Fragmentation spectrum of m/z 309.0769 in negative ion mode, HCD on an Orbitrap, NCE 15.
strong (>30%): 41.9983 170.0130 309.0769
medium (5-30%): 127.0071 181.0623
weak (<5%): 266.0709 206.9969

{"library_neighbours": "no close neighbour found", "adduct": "[M-H]-", "formula": "C13H15ClN4O3", "fragments": "266.0709 C12H13ClN3O2-; 181.0623 C8H9N2O3-; 170.0130 C6H5ClN3O-; 127.0071 C5H4ClN2-; 41.9983 CNO-", "rdbe": "8", "smiles": "CC(C)N1C(=O)CC(NC(=O)Nc2cncc(Cl)c2)C1=O"}
